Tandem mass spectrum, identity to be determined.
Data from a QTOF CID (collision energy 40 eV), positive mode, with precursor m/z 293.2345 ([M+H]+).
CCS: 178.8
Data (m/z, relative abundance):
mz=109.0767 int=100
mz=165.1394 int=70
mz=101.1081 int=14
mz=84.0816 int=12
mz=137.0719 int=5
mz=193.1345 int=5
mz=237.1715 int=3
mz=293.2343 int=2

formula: C16H28N4O
smiles: C1CN(C(=O)Cc2c(C)nn(CC(C)C)c2C)CC1CN
